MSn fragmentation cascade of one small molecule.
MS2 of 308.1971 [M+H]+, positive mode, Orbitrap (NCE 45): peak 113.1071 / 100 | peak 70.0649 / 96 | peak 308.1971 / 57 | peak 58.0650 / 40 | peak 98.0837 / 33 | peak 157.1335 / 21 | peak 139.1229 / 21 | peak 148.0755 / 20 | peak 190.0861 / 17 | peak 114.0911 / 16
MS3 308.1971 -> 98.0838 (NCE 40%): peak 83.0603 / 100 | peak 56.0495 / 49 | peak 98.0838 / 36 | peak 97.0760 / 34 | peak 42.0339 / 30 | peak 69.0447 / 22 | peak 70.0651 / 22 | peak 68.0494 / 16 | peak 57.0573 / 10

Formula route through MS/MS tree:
C16H26N3O3+ -(C11H16NO3)-> C5H10N2+
What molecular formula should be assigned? C16H25N3O3
Tentative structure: CC(=O)Nc1ccc(OCC(O)CN2CCN(C)CC2)cc1
Compound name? N-{4-[2-hydroxy-3-(4-methylpiperazin-1-yl)propoxy]phenyl}acetamide
